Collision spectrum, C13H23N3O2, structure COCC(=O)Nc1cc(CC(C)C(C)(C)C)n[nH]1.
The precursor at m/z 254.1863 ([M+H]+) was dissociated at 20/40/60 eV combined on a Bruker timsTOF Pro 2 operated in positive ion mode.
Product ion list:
- Big peaks, above 30% of base peak: 254.1870 [C13H24N3O2+] / 222.1605 [C12H20N3O+] / 194.1659 [C11H20N3+]
- Mid-size peaks, 5-30%: 236.1760 [C13H22N3O+] / 226.1919 [C12H24N3O+] / 182.1659 [C10H20N3+] / 122.0718 [C6H8N3+] / 110.0717 [C5H8N3+] / 109.0638
- Small peaks, below 5%: 206.1661 [C12H20N3+] / 137.0588 / 108.0561 [C5H6N3+]
CCS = 166.6
